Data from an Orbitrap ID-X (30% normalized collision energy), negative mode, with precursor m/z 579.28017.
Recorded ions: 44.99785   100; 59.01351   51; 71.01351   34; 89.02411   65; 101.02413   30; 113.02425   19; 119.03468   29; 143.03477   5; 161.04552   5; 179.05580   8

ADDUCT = [M+HCOO]-
FORMULA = C29H42O9
FRAGMENTS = 101.02413 C4H5O3-; 89.02411 C3H5O3-; 71.01351 C3H3O2-; 59.01351 C2H3O2-; 44.99785 CHO2-
DIAGNOSTIC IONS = 113.02425 = hexuronic-acid or hexose ring fragment; 59.01351 = acetate or sugar cross-ring ion
CLASS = Steroidal glycosides
GROUPS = lactone; alcohol; glycoside; steroid-type tetracycle
SMILES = CC12CCC(OC3OC(CO)C(O)C(O)C3O)CC1=CCC1C2CCC2(C)C(C3=CC(=O)OC3)CCC12O
